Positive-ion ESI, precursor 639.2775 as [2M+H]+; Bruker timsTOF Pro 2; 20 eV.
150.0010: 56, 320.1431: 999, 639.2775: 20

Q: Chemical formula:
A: C16H21N3O2S
Q: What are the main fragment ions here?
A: 150.0010 C7H4NOS+
Q: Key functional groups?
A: amide; lactam; thiophene
Q: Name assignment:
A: N-[(2S,3R)-2-tert-butyl-6-oxopiperidin-3-yl]-4H-thieno[3,2-b]pyrrole-2-carboxamide
Q: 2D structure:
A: CC(C)(C)C1NC(=O)CCC1NC(=O)c1cc2[nH]ccc2s1
